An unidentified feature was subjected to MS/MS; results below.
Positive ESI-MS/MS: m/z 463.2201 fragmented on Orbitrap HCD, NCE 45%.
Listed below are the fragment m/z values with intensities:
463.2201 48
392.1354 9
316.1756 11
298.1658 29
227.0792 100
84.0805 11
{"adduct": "[M+Na]+", "formula": "C25H32N2O5", "smiles": "COc1cccc(OCC(=O)Nc2ccc3c(c2)N(CCC(C)C)C(=O)C(C)(C)CO3)c1"}
